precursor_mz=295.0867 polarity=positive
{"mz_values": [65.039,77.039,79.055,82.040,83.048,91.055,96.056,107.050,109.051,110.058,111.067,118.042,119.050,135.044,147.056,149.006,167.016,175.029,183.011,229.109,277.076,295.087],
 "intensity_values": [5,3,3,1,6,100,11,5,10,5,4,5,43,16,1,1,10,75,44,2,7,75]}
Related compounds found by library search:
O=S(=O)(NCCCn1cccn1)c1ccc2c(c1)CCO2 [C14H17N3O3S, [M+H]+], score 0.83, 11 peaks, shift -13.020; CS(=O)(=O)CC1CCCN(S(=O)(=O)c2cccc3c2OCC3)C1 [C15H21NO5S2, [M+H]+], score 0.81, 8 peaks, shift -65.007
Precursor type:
[M+H]+
Molecular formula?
C12H14N4O3S
Diagnostic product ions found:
91.055 = benzyl/tropylium, 77.039 = phenyl
Q: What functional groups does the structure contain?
sulfonamide, benzene ring
Top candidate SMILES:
O=S(=O)(NCCc1ncn[nH]1)c1cccc2c1OCC2
Which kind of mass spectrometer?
Bruker timsTOF Pro 2
Energy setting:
stepped 20/40/60 eV
Collision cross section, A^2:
167.6
